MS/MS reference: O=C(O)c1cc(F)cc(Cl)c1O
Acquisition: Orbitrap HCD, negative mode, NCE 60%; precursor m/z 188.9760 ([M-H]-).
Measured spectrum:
strong (>30%): 89.0033 [C6HO-]
medium (5-30%): 61.0082 109.0096 [C6H2FO-]
